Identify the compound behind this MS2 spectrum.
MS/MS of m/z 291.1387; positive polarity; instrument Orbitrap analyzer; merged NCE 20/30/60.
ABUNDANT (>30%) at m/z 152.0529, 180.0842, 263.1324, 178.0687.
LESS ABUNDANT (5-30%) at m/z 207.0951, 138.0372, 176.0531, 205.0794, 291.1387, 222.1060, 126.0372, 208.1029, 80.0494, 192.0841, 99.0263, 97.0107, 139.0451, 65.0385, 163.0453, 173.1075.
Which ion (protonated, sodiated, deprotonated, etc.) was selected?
[M+H]+
Which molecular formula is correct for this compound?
C13H18N6S
Give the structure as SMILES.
c12nc(C3CCCN(c4nnnn4C)C3)sc1CCC2
